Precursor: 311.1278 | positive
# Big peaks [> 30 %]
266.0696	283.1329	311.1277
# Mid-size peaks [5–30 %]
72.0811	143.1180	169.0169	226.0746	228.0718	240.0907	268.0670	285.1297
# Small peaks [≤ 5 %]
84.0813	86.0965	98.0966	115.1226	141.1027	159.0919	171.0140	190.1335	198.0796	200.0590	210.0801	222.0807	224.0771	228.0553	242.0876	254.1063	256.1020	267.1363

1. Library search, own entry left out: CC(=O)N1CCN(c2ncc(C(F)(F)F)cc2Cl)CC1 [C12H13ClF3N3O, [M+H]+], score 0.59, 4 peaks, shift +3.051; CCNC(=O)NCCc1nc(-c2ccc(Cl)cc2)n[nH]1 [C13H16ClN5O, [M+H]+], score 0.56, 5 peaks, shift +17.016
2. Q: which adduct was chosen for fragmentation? [M+H]+
3. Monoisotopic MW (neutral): 310.1197
4. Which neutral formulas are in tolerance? C7H18F4N6OS (+2.0 ppm), C14H19ClN4O2 (+2.8 ppm), C13H19N4O3P (+3.4 ppm), C14H18F4O3 (+4.2 ppm); 44 CHNOPSFCl formulas within 10 ppm
5. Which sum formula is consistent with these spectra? C14H19ClN4O2
6. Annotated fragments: 283.1329 C13H20ClN4O+; 266.0696 C12H13ClN3O2+; 240.0907 C11H15ClN3O+; 226.0746 C10H13ClN3O+; 169.0169 C7H6ClN2O+; 143.1180 C7H15N2O+; 84.0813 C5H10N+; 72.0811 C4H10N+
7. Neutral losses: CO (carbon monoxide) to 283.1329; C2H7N (dimethylamine or ethylamine) to 266.0696
8. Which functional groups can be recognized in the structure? amide, lactam, pyrazole, aryl chloride
9. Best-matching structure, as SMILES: CCN1CCCN(C(=O)c2[nH]nc(C3CC3)c2Cl)CC1=O
10. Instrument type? Bruker timsTOF Pro 2
11. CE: 20 eV
12. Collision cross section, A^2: 170.9
